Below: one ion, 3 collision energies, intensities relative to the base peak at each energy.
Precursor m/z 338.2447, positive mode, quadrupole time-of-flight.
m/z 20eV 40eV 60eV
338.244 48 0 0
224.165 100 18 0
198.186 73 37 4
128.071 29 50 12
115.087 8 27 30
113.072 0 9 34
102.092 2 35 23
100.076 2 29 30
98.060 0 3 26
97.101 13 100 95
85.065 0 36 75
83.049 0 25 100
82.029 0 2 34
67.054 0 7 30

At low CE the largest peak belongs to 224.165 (C13H22NO2+); by high CE, 83.049 (C5H7O+) is largest.
Adduct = [M+H]+
Fragments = 224.165 C13H22NO2+; 198.186 C12H24NO+; 128.071 C6H10NO2+; 115.087 C5H11N2O+; 113.072 C5H9N2O+; 102.092 C5H12NO+; 100.076 C5H10NO+; 98.060 C5H8NO+
Formula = C18H31N3O3
Smiles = CC1CCC(N(CC2CCCO2)C(=O)NC2CCN(C)C2=O)CC1
